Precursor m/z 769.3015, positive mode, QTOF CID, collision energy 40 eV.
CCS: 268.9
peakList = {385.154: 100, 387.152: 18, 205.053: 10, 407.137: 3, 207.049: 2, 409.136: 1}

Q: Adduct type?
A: [2M+H]+
Q: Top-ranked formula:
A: C19H21ClN6O
Q: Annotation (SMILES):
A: Cn1cnc(C(=O)N2Cc3cnn(-c4ccccc4Cl)c3CC(C)(C)C2)n1
